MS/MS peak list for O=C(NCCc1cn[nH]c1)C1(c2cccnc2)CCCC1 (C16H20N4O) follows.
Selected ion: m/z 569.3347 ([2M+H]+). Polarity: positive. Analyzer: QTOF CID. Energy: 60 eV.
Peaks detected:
M/Z	int	Annotation
92.0502	33	C6H6N+
95.0607	36	C5H7N2+
119.0736	92	C8H9N+
132.0831	24	C9H10N+
146.0968	644	C10H12N+
147.0792	26
285.1712	1000	C16H21N4O+
Ion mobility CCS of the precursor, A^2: 229.8
